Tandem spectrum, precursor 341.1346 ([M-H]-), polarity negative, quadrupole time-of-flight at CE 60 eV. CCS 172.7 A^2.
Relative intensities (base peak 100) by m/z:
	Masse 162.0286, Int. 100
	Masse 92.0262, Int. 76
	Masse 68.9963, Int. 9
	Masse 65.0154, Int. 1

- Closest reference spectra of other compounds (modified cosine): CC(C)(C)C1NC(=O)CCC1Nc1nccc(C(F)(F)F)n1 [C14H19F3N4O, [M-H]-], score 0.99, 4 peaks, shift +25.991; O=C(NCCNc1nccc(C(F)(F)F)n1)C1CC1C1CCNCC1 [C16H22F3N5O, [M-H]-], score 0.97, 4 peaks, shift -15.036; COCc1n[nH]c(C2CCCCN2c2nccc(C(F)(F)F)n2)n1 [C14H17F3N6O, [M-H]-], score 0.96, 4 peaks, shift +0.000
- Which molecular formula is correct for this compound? C14H17F3N6O
- Assign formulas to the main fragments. 162.0286 C5H3F3N3-; 68.9963 CF3-
- Inferred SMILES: Cn1cnnc1C1CC(O)C(CNc2nccc(C(F)(F)F)n2)C1
